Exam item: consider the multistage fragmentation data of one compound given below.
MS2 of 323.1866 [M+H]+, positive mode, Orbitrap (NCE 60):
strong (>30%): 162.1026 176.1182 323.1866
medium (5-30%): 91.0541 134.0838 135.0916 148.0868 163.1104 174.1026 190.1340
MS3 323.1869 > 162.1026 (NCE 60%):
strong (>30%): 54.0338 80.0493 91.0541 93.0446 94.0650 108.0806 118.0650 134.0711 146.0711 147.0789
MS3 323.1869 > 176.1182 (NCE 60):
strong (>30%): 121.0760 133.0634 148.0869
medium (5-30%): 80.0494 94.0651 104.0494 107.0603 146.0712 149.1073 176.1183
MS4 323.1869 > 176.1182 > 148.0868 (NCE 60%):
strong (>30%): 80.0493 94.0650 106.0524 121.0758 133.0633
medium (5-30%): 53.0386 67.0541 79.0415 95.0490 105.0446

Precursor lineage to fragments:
C19H23N4O+ -(C10H11NO)-> C9H12N3+
C19H23N4O+ -(C9H9NO)-> C10H14N3+ -(C2H4)-> C8H10N3+
Question: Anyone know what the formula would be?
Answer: C19H22N4O
Question: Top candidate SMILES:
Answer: O=C1CN(c2ncnc3c2CCCC3)CCN1Cc1ccccc1
